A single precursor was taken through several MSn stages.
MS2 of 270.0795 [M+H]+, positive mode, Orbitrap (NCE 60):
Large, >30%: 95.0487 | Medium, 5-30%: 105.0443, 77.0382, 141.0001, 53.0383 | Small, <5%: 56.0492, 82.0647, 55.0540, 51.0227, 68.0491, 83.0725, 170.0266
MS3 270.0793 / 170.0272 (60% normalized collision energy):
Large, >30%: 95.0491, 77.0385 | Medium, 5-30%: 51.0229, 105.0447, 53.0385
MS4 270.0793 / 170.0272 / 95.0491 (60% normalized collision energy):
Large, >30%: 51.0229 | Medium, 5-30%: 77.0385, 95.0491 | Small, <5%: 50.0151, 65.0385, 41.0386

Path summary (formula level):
C12H16NO4S+, minus C5H8O2 gives C7H8NO2S+, minus CHNOS gives C6H7O+
formula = C12H15NO4S
name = 1-(phenylsulfonyl)piperidine-3-carboxylic acid
smiles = O=C(O)C1CCCN(S(=O)(=O)c2ccccc2)C1
